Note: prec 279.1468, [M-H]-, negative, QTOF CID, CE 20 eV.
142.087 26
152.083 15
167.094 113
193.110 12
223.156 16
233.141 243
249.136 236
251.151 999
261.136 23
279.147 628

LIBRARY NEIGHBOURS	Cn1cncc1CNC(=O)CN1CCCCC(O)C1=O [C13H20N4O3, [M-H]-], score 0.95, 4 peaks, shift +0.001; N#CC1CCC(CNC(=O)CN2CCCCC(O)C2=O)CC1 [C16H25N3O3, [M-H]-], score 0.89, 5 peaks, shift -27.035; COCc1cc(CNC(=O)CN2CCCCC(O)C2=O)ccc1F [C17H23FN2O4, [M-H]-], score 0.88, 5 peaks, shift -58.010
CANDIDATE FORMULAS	C13H20N4O3 (+1.9 ppm), C10H21FN4O4 (-2.2 ppm), C11H22F2N4S (+2.7 ppm), C12H24O7 (+6.7 ppm), C11H17FN8 (-6.9 ppm); 11 CHNOPSFCl formulas within 10 ppm
FORMULA	C13H20N4O3
NEUTRAL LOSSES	CO (carbon monoxide) to 251.151, CH2O (formaldehyde) to 249.136
SMILES	Cn1nccc1CNC(=O)CN1CCCCC(O)C1=O
NAME	2-(3-hydroxy-2-oxoazepan-1-yl)-N-[(1-methyl-1H-pyrazol-5-yl)methyl]acetamide
